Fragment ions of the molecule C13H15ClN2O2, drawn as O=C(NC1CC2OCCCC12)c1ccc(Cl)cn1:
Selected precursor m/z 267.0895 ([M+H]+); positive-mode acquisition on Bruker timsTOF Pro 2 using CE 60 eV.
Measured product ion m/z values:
peaks <- data.frame(mz = c(67.054, 75.010, 76.018, 77.038, 79.053, 84.984, 91.054, 111.995),
  abundance = c(3, 4, 44, 19, 4, 3, 9, 100),
  annotation = c("C5H7+", "C5HN+", "C5H2N+", "C6H5+", "C6H7+", NA, "C7H7+", "C5H3ClN+"))
Collision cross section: 156.3
